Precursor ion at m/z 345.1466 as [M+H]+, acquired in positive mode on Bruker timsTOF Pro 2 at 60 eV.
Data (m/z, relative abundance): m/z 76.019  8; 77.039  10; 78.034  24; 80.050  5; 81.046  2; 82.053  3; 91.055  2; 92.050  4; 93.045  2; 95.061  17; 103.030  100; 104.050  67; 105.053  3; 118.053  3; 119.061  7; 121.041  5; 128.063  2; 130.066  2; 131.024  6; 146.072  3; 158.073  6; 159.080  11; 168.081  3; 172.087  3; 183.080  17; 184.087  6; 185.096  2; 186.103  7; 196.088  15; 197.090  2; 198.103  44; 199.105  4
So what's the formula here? C19H16N6O. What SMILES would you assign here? N#Cc1ccc(C(=O)N2CCCC2c2nc(-c3ccccc3)n[nH]2)nc1.
